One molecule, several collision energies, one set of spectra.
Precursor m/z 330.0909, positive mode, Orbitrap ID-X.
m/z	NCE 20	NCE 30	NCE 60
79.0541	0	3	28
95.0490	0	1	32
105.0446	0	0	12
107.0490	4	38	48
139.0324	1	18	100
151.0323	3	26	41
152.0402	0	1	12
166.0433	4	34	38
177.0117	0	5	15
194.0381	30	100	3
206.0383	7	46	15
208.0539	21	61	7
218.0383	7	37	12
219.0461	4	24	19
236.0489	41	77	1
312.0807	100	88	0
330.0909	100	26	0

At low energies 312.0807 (C16H14N3O2S+) dominates the spectrum; 139.0324 (C6H7N2S+) does so at high energies.
1. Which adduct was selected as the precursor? [M+H]+
2. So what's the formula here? C16H15N3O3S
3. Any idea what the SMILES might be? Cc1nc2scc(C)n2c(=O)c1NC(=O)COc1ccccc1
